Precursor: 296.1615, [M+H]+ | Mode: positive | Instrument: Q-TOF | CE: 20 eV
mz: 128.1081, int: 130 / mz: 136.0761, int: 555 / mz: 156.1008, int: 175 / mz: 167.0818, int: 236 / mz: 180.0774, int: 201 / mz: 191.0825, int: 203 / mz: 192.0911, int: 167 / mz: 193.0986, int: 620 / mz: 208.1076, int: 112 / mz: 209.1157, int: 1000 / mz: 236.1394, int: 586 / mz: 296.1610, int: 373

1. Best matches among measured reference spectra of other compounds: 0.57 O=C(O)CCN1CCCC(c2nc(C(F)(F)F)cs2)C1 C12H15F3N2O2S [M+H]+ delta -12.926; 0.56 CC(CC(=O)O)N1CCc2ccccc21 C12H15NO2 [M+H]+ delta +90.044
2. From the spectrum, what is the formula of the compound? C14H21N3O4
3. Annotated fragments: 236.1394 C12H18N3O2+, 193.0986 C10H13N2O2+, 191.0825 C10H11N2O2+, 180.0774 C8H10N3O2+, 136.0761 C8H10NO+
4. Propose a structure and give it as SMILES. COC(=O)C(C)N(Cc1cc(=O)n(C)c(=O)n1C)C1CC1
5. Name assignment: methyl 2-{cyclopropyl[(1,3-dimethyl-2,6-dioxo-1,2,3,6-tetrahydropyrimidin-4-yl)methyl]amino}propanoate
